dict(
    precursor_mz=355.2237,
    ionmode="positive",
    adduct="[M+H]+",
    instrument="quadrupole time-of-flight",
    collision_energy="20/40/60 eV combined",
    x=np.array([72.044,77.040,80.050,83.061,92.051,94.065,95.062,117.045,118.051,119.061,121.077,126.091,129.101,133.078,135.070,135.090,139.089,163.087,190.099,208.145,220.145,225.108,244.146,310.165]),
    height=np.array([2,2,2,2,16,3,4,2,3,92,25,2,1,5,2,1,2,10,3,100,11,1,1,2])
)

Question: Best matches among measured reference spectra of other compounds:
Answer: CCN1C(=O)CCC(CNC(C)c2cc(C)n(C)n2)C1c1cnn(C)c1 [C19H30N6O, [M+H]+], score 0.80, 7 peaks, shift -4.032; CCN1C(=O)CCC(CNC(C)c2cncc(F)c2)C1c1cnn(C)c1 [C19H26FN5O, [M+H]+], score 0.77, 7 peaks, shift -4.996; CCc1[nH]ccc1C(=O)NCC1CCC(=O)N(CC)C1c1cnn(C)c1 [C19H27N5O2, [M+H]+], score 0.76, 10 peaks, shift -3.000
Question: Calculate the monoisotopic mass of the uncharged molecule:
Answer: 354.2168
Question: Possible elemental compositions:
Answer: C19H34N2S2 (+0.2 ppm), C19H26N6O (-1.1 ppm), C17H36FO2PS (+1.9 ppm), C16H27FN6O2 (-4.3 ppm), C21H35ClS (+4.6 ppm); 34 CHNOPSFCl formulas within 10 ppm
Question: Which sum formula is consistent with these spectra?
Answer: C19H26N6O
Question: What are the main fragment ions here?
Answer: 220.145 C12H18N3O+, 208.145 C11H18N3O+, 163.087 C9H11N2O+, 133.078 C8H9N2+, 121.077 C7H9N2+, 119.061 C7H7N2+, 95.062 C5H7N2+, 92.051 C6H6N+
Question: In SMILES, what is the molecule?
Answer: CCN1C(=O)CCC(CNCc2cc(C#N)n(C)c2)C1c1cnn(C)c1
